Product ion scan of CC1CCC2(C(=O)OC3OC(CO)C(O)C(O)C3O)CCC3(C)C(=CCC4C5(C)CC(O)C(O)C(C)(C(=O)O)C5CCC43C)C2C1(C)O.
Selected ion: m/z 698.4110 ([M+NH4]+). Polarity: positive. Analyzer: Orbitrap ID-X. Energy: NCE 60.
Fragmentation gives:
95.085=47; 105.070=48; 107.085=62; 109.101=42; 119.085=100; 133.101=50; 145.101=65; 159.117=45; 173.133=51; 175.148=42; 185.133=48; 187.148=53.
